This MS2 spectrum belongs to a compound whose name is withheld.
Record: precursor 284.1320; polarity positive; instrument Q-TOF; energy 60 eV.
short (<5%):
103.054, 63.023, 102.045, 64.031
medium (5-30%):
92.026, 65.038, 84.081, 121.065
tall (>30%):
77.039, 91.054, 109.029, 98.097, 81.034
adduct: [M+H]+
formula: C14H21NO3S
smiles: CCOc1ccc(S(=O)(=O)N2CCC(C)CC2)cc1
